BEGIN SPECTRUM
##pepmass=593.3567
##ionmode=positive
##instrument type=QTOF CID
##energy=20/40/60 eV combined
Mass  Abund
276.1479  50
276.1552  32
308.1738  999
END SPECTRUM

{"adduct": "[2M+Na]+", "formula": "C17H23N3O", "fragments": "308.1738 C17H23N3NaO+, 276.1479 C16H19N3Na+", "name": "N-[1-(2,5-dimethylphenyl)ethyl]-1,3,5-trimethyl-1H-pyrazole-4-carboxamide", "smiles": "Cc1ccc(C)c(C(C)NC(=O)c2c(C)nn(C)c2C)c1"}
